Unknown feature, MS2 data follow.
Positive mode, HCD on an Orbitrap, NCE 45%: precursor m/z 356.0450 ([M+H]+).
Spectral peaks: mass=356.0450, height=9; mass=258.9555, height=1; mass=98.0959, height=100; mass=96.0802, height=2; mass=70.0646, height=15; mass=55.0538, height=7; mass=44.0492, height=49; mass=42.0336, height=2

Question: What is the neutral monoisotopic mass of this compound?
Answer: 355.0378
Question: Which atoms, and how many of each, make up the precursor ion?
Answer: C16H16Cl2NO4+
Question: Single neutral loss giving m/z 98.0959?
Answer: C10H4Cl2O4
Question: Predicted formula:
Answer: C16H15Cl2NO4
Question: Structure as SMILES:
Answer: C1CC(OC(=O)c2cc3cc(Cl)cc(Cl)c3oc2=O)CCN1C
Question: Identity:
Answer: 6,8-Dichloro-2-oxo-2H-chromene-3-carboxylic acid 1-methyl-piperidin-4-yl ester
